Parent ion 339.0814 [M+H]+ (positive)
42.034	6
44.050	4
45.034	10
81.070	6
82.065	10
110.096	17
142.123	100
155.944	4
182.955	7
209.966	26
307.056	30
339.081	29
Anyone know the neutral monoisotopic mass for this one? 338.0742. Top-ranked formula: C14H19BrN4O. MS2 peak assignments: 307.056 C13H16BrN4+; 209.966 C7H5BrN3+; 142.123 C8H16NO+; 110.096 C7H12N+; 45.034 C2H5O+. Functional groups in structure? methoxy, secondary amine, nitrile, pyridine, piperidine, aryl bromide. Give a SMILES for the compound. COCC1(CNc2ncc(Br)cc2C#N)CCNCC1. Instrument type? Orbitrap ID-X, MSn scans merged into one pseudo-MS2. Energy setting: NCE 20/30/40/60 merged.
